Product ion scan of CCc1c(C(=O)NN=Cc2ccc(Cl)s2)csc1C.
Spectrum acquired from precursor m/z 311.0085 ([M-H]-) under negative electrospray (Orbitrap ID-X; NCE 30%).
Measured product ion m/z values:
# mass/charge,intensity
41.9979,3
81.9750,11
116.9563,6
121.9937,4
174.9549,4
185.0422,3
204.0062,4
213.0371,4
215.0633,8
219.0298,12
230.9933,3
232.0013,24
247.0261,20
260.0071,12
275.0306,100
311.0073,7
